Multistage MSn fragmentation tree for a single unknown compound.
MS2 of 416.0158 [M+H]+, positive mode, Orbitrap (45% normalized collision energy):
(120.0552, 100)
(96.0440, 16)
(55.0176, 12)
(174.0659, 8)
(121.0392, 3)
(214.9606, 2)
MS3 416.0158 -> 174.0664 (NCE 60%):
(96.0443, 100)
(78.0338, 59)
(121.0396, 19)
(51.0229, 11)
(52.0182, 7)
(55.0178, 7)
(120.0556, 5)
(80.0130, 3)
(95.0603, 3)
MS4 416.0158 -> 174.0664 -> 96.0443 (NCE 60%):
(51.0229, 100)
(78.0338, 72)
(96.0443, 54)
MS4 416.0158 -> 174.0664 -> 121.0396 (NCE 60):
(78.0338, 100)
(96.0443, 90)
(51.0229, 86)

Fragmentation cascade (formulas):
C17H12BrFN5O2+ -(C8H4BrFN2O)-> C9H8N3O+ -(C3H3N)-> C6H5N2O+
Formula	C17H11BrFN5O2
Smiles	Fc1ccc(Br)cc1-c1noc(CCc2nc(-c3ccccn3)no2)n1
